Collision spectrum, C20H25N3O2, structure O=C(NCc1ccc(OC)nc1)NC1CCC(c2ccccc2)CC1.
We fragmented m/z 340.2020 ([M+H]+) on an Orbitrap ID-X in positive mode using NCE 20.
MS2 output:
# Product m/z	int %	assignment
110.060	13	C6H8NO+
122.060	6	C7H8NO+
165.066	30	C8H9N2O2+
340.201	100	C20H26N3O2+
